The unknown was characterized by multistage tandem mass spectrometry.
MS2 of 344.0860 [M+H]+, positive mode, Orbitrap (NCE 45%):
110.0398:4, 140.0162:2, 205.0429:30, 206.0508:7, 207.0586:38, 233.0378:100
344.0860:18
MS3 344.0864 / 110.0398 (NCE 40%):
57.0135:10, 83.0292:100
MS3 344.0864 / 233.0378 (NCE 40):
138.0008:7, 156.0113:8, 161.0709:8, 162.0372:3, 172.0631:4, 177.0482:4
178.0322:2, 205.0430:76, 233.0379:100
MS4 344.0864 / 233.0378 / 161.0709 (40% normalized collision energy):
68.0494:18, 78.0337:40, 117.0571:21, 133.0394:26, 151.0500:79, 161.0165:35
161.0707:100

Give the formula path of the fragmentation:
C17H15FN3O2S+, minus C11H10N2O2S gives C6H5FN+
C17H15FN3O2S+, minus C6H6FN gives C11H9N2O2S+
Question: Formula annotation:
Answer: C17H14FN3O2S
Question: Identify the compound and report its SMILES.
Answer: Cc1c(C(=O)Nc2ccc(F)cc2)sc2nc3n(c(=O)c12)CCC3
Question: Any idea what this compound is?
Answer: N-(4-fluorophenyl)-3-methyl-4-oxo-4,6,7,8-tetrahydropyrrolo[1,2-a]thieno[2,3-d]pyrimidine-2-carboxamide
